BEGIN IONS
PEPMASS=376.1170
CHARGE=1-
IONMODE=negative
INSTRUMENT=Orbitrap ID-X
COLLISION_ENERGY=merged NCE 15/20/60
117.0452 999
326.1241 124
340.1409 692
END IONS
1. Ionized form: [M+Cl]-
2. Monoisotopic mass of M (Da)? 341.1488
3. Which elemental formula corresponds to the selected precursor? C17H19ClN5O3-
4. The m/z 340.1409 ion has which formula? C17H18N5O3-
5. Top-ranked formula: C17H19N5O3
6. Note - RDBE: 11
7. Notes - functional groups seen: ester, amide, methoxy, benzene ring, imidazole, pyrazole
8. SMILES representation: COC(=O)C(C)(Cn1cnc2ccccc21)NC(=O)Cn1cccn1
